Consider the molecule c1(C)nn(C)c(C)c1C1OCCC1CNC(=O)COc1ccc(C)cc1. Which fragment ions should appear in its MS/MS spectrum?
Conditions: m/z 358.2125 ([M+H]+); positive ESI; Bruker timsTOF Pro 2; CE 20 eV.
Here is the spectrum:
m/z 83.0500 / 88 = C5H7O+ | 111.0922 / 11 = C6H11N2+ | 178.0866 / 3 = C10H12NO2+ | 181.1342 / 14 = C10H17N2O+ | 193.1340 / 37 = C11H17N2O+ | 248.1288 / 100 = C14H18NO3+ | 358.2128 / 10 = C20H28N3O3+.
CCS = 181.5
